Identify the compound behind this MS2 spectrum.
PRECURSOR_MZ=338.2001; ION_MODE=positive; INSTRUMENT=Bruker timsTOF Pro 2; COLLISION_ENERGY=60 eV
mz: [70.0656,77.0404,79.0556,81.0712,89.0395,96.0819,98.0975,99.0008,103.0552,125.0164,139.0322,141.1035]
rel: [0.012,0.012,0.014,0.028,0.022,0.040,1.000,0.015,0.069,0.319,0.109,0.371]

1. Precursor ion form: [M+H]+
2. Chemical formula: C18H28ClN3O
3. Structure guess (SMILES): CC(C)(CNC(=O)NCC1CCNCC1)Cc1cccc(Cl)c1
